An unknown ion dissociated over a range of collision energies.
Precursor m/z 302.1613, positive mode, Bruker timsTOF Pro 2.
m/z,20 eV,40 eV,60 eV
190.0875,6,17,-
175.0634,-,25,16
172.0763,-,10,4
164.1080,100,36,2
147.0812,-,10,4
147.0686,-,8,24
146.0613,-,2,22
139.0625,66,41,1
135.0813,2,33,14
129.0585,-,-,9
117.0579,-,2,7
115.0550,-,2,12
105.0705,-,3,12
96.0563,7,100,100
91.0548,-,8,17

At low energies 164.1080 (C10H14NO+) dominates the spectrum; 96.0563 (C4H6N3+) does so at high energies.
1. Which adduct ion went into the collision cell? [M+H]+
2. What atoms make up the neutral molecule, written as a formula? C15H19N5O2
3. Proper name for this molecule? 5-methoxy-N-[(1-methyl-1H-1,2,4-triazol-5-yl)methyl]-1,2,3,4-tetrahydroisoquinoline-2-carboxamide
4. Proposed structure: C1c2cccc(OC)c2CCN1C(=O)NCc1ncnn1C
